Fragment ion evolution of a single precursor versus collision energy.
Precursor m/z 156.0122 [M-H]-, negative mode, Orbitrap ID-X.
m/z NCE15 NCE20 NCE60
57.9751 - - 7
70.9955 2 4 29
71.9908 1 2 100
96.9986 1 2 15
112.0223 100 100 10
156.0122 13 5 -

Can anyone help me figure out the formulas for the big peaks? 112.0223 C5H6NS-; 96.9986 C4H3NS-. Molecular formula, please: C6H7NO2S. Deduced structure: Cc1nsc(C)c1C(=O)O.
